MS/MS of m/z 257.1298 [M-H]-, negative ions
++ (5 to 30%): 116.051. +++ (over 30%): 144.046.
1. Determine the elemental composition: C15H18N2O2
2. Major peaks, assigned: 144.046 C9H6NO-; 116.051 C8H6N-
3. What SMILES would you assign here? c1(=O)[nH]c(C(=O)NCC(C)(C)C)cc2ccccc12
4. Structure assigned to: N-(2,2-dimethylpropyl)-1-oxo-1,2-dihydroisoquinoline-3-carboxamide
5. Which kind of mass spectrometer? Bruker timsTOF Pro 2
6. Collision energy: 40 eV
7. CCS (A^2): 167.0
